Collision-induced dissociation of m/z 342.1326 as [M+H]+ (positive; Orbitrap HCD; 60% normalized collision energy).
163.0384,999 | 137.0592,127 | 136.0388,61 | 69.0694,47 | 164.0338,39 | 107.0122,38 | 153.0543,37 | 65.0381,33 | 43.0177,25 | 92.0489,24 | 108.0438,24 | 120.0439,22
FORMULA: C19H19NO5
FRAGMENTS: 164.0338 C8H6NO3+; 163.0384 C9H7O3+; 137.0592 C8H9O2+; 136.0388 C7H6NO2+; 107.0122 C6H3O2+; 65.0381 C5H5+
GROUPS: ester; amide; benzene ring
SMILES: c1cc2c(cc1C(=O)Nc1ccc(C(=O)OC(C)C)cc1)OCCO2
